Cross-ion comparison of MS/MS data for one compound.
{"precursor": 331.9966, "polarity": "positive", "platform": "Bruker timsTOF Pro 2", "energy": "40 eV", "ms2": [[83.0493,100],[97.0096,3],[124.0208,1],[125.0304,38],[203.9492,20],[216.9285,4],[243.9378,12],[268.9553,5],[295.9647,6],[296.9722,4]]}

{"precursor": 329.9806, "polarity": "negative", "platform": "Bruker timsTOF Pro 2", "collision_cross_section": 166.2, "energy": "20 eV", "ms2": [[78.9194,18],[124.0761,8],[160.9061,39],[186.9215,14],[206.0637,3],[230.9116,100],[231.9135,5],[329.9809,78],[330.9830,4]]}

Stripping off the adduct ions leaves 330.9893 from 331.9966 as [M+H]+; 330.9879 from 329.9806 as [M-H]-.
{"formula": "C12H14BrNO3S", "fragments": "from the [M-H]- precursor, 230.9116 C7H4BrO2S-, 186.9215 C6H4BrS-, 160.9061 C4H2BrS-, 124.0761 C7H10NO-, 78.9194 Br-", "smiles": "CC1CC1C(=O)NC(Cc1sccc1Br)C(=O)O", "name": "(2S)-3-(3-bromothiophen-2-yl)-2-[(2-methylcyclopropyl)formamido]propanoic acid"}
